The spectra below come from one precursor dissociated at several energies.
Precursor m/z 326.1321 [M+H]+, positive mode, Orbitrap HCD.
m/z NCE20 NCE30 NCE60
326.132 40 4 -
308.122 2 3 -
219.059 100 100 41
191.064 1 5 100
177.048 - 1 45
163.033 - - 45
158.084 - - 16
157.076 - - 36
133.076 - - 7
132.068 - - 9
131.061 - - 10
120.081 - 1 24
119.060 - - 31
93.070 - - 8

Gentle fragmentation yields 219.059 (C11H11N2OS+) as the main ion, while stronger fragmentation makes 191.064 (C10H11N2S+) the main ion.
{"formula": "C18H19N3OS", "smiles": "CCn1c(SCC(=O)Nc2ccc(C)cc2)nc2ccccc21"}
